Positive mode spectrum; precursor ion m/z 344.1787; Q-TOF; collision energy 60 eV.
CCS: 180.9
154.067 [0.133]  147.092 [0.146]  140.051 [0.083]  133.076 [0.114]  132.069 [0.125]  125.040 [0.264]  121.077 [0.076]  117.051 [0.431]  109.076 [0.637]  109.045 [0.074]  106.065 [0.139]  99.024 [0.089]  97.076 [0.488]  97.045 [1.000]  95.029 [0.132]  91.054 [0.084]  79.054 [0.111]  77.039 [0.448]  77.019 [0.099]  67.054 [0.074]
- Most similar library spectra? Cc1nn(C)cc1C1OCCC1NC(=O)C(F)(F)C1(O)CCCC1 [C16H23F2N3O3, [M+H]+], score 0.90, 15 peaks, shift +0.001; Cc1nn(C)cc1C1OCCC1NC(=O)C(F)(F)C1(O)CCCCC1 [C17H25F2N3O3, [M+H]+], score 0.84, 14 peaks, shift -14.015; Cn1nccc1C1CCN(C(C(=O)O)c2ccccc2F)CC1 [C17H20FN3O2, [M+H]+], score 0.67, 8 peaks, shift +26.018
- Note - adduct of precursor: [M+H]+
- Formula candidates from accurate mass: C19H25N3OS (-1.2 ppm), C16H23F2N3O3 (+2.0 ppm), C17H30NO2PS (-6.0 ppm), C24H22FN (-6.4 ppm), C16H26ClF4N (+7.1 ppm); 44 CHNOPSFCl formulas within 10 ppm
- What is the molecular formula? C16H23F2N3O3
- Any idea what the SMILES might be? Cc1c(C2OCCC2NC(=O)C(F)(F)C2(O)CCCC2)cnn1C
